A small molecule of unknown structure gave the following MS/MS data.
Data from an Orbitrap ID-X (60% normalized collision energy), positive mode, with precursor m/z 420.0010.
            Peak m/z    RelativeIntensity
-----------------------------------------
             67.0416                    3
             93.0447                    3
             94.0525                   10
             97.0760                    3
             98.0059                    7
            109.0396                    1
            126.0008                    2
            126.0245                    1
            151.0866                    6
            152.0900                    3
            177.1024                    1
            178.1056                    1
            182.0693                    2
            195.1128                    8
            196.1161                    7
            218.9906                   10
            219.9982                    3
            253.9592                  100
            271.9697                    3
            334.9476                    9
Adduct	[M+H]+
Neutral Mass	418.9932
Precursor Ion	C15H16Cl2N3O3S2+
Formula	C15H15Cl2N3O3S2
Rdbe	9
Class	Aryl thioethers
Groups	sulfonamide, urea, benzene ring, pyridine, aryl chloride
Smiles	CCCNC(=O)NS(=O)(=O)c1cnccc1Sc1ccc(Cl)c(Cl)c1
